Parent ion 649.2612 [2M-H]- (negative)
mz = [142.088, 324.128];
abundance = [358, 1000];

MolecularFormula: C16H23NO4S. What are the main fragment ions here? 324.128 C16H22NO4S-; 142.088 C7H12NO2-. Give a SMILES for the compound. C1(CC(=O)O)CCCN(S(=O)(=O)Cc2ccc(CC)cc2)C1. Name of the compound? 2-{1-[(4-ethylphenyl)methanesulfonyl]piperidin-3-yl}acetic acid. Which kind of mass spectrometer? Bruker timsTOF Pro 2. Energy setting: stepped 20/40/60 eV. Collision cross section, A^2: 247.1.
